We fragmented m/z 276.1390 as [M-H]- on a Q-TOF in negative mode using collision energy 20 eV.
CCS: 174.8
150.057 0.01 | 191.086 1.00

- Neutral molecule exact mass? 277.1460
- Formula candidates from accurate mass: C11H23N3O3S (+1.0 ppm), C9H20FN7S (-8.0 ppm), C13H21F2NO3 (-9.6 ppm); 14 CHNOPSFCl formulas within 10 ppm
- what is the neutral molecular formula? C11H23N3O3S
- Which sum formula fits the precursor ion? C11H22N3O3S-
- Peak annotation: 191.086 C7H15N2O2S-
- Sum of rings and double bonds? 2
- Structure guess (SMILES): CCCNC(=O)N1CCCCC1CNS(C)(=O)=O
